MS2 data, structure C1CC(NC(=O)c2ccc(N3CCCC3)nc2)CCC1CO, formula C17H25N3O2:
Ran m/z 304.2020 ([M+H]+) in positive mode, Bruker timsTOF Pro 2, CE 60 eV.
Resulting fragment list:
192.1140 [25] 190.0986 [47] 150.0667 [100] 147.0925 [23] 133.0404 [28] 121.0402 [30] 107.0612 [9] 78.0342 [18].
CCS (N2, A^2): 186.7
